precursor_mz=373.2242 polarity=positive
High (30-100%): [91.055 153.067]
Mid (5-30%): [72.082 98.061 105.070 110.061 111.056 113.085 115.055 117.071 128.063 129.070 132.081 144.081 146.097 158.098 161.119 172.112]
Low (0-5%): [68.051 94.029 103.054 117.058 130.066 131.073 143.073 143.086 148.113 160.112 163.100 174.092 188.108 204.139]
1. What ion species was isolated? [M+H]+
2. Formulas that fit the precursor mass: C20H28N4O3 (+2.1 ppm), C15H29ClN8O (+4.4 ppm), C17H34F2O4S (+6.3 ppm), C18H27F3N4O (+8.7 ppm); 49 CHNOPSFCl formulas within 10 ppm
3. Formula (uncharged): C20H28N4O3
4. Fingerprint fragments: 91.055 = benzyl/tropylium
5. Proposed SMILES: N(Cc1c(C)noc1C)C(=O)NCC1OCCN(CC)C1c1ccccc1
6. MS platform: Bruker timsTOF Pro 2
7. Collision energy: 60 eV
8. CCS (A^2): 180.5
